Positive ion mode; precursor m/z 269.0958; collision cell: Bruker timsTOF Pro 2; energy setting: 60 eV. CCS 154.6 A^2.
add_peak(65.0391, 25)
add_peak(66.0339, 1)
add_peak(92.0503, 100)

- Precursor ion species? [M+H]+
- Neutral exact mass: 268.0882
- What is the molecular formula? C12H16N2O3S
- Canonical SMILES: Cc1cccc(C(=O)N(C)C2CCS(=O)(=O)C2)n1
- Annotated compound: N-(1,1-dioxo-1lambda6-thiolan-3-yl)-N,6-dimethylpyridine-2-carboxamide
